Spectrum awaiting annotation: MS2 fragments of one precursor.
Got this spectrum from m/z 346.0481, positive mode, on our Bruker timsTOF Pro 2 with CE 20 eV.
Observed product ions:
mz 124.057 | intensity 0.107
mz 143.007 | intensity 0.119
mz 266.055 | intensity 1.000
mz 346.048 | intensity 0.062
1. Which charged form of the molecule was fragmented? [M+H]+
2. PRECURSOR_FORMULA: C15H15ClF2NO2S+
3. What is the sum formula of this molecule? C15H14ClF2NO2S
4. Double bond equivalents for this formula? 8
5. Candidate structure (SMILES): c1cc(F)c(CNc2ccc(F)cc2CS(C)(=O)=O)cc1Cl
